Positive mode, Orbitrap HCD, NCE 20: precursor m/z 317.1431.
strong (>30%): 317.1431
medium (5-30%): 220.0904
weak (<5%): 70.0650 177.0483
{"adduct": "[M+H]+", "formula": "C16H20N4OS", "smiles": "O=C1NCCCC1N1CCN(c2nsc3ccccc23)CC1"}
